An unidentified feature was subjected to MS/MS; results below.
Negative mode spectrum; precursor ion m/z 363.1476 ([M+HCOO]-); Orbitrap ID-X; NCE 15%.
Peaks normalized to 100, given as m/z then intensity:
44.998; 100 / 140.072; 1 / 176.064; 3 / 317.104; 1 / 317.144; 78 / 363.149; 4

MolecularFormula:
C16H19FN4O2
Annotated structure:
O=C(Nc1cnn(-c2ccccc2F)c1)NC1CCC(O)CC1
